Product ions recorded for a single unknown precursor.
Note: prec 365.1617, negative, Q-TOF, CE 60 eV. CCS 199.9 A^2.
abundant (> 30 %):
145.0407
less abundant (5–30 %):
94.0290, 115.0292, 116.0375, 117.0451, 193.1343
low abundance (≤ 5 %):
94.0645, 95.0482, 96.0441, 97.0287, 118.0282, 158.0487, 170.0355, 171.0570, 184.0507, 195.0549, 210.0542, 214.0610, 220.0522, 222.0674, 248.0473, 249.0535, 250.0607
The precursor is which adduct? [M-H]-. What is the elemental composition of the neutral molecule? C20H22N4O3. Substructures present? amide; tertiary amine; benzene ring; piperidine; furan. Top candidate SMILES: CN1CCC(N(Cc2ccco2)C(=O)c2n[nH]c3ccccc3c2=O)CC1.
